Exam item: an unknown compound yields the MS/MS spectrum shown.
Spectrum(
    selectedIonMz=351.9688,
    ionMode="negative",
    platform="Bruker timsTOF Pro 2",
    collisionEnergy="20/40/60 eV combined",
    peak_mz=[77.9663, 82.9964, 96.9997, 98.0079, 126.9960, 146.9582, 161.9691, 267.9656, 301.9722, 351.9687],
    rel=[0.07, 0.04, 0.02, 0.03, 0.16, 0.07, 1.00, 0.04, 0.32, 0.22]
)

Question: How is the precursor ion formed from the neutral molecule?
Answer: [M-H]-
Question: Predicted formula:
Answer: C12H10ClF2NO3S2
Question: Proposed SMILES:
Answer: O=S(=O)(NCc1cc(Cl)ccc1OC(F)F)c1ccsc1
